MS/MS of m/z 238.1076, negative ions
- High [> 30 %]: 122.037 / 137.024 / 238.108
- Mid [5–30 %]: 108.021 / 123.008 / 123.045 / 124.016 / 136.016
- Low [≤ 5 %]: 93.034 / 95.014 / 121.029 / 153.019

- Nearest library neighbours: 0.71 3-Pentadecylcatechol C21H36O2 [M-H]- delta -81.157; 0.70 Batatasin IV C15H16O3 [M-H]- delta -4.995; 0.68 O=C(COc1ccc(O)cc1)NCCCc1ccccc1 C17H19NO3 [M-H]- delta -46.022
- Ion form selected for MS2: [M-H]-
- Neutral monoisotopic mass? 239.1158
- Possible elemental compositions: C7H18ClN5O2 (-0.1 ppm), C13H18FNS (+2.0 ppm), C10H19F2NOS (-2.8 ppm), C12H17NO4 (-3.7 ppm); 5 CHNOPSFCl formulas within 5 ppm
- So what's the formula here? C12H17NO4
- Precursor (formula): C12H16NO4-
- Fragment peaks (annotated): 123.045 C7H7O2-, 122.037 C7H6O2-, 121.029 C7H5O2-, 108.021 C6H4O2-, 95.014 C5H3O2-
- What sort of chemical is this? Phenethylamines
- What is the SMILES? CCOC(=O)C(C)(N)Cc1ccc(O)c(O)c1
- State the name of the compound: Methyldopate
- Which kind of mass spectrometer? Orbitrap ID-X, MSn scans merged into one pseudo-MS2
- Which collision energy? stepped or merged NCE 20/30/40/60
